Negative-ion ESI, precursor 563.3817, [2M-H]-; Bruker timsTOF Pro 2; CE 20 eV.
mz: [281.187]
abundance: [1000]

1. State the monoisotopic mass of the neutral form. 282.1943
2. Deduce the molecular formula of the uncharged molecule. C15H26N2O3
3. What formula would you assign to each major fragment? 281.187 C15H25N2O3-
